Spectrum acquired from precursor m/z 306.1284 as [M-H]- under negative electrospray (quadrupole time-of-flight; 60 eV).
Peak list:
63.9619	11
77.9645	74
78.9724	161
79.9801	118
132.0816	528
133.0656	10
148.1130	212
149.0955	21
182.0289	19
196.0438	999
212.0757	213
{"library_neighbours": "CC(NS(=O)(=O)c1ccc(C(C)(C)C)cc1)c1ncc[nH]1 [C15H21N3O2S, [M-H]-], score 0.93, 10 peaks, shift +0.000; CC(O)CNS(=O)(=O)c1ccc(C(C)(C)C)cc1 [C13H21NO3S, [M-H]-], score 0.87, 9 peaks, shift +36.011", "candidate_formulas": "C15H21N3O2S (+0.7 ppm), C15H18F5N (-0.9 ppm), C23H17N (-1.4 ppm), C8H18FN9OS (+5.8 ppm), C7H17F4N7O2 (-7.5 ppm); 31 CHNOPSFCl formulas within 10 ppm", "formula": "C15H21N3O2S", "smiles": "CC(NS(=O)(=O)c1ccc(C(C)(C)C)cc1)c1cc[nH]n1"}
